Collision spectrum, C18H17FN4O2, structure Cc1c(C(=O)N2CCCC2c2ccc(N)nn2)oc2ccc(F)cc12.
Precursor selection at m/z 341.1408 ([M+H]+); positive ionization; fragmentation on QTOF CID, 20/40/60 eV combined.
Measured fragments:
Tall: [133.064 [C9H9O+]	148.088	341.142 [C18H18FN4O2+]]
Medium: [131.061	146.072	177.035 [C10H6FO2+]	191.093]
Short: [77.040	94.066	101.039	104.050	106.053 [C6H6N2+]	121.045 [C8H6F+]	121.077]
